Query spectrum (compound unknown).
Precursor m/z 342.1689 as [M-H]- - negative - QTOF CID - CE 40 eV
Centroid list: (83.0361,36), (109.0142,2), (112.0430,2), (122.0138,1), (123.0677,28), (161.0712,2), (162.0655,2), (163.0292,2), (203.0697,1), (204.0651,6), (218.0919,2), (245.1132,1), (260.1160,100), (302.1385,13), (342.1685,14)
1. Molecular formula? C16H21N7O2
2. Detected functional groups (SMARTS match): amide; lactam; pyrazole
3. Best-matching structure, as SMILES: Cc1c(C2C(C(=O)Nc3nncn3C3CC3)CC(=O)N2C)cnn1C
